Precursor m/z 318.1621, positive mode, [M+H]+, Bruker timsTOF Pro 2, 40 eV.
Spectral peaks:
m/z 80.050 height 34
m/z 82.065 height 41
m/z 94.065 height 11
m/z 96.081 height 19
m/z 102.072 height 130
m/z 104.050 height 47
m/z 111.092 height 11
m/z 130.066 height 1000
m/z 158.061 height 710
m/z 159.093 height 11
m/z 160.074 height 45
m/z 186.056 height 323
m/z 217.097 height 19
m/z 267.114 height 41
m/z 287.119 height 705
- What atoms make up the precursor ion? C17H21FN3O2+
- Main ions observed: 287.119 C16H16FN2O2+; 186.056 C11H8NO2+; 130.066 C9H8N+
- What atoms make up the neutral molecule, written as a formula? C17H20FN3O2
- In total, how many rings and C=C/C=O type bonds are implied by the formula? 9
- Which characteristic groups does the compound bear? amide; secondary amine; benzene ring; pyrrolidine
- Output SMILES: CNCC1CC(F)CN1C(=O)c1oc(-c2ccccc2)nc1C
